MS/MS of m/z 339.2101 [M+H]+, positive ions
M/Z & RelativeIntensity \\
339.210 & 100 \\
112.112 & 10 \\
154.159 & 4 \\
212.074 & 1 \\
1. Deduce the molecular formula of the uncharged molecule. C18H30N2O2S
2. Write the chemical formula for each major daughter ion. 154.159 C10H20N+, 112.112 C7H14N+
3. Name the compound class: Benzenoids > Benzene and substituted derivatives > Benzenesulfonamides
4. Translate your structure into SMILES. Cc1cccc(S(=O)(=O)N(C)C(C)CCN2CCC(C)CC2)c1
5. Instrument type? Orbitrap ID-X
6. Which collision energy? NCE 20%
